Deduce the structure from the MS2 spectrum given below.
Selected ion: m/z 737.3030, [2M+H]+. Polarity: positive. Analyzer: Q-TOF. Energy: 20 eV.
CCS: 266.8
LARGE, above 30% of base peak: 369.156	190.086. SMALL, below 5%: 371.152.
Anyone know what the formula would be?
C19H20N4O4
Candidate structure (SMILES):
Cc1cc(C)cc(C(=O)NCC(=O)Nc2cc(C(N)=O)cc(C(N)=O)c2)c1
